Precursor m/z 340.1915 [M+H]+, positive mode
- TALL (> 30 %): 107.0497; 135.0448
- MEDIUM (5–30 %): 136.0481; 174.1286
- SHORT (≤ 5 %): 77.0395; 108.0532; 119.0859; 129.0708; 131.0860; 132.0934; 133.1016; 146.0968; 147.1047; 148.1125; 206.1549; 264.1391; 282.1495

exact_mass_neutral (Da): 339.1834. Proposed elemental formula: C21H25NO3. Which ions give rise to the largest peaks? 264.1391 C18H18NO+, 174.1286 C12H16N+, 135.0448 C8H7O2+, 133.1016 C10H13+, 107.0497 C7H7O+. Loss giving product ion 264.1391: C3H8O2. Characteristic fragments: 77.0395 = phenyl. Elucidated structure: Cc1ccc(C)c(C2CN(Cc3ccc(C(=O)O)cc3)C(C)CO2)c1. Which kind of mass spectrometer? Bruker timsTOF Pro 2. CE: 40 eV. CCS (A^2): 188.4.
